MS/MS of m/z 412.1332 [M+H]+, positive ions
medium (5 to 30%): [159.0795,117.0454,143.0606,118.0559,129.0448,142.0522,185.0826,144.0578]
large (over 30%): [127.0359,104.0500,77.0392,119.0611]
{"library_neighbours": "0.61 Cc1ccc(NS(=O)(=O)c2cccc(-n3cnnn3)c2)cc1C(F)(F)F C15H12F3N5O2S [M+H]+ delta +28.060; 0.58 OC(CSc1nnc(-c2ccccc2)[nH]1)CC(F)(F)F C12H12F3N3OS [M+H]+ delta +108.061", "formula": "C19H15F2N7O2", "fragments": "104.0500 C7H6N+", "smiles": "O=C(Cc1noc(Cn2nnc(-c3ccccc3)n2)n1)NCc1ccc(F)cc1F", "instrument": "Bruker timsTOF Pro 2", "collision_energy": "60 eV", "ccs": "197.3"}
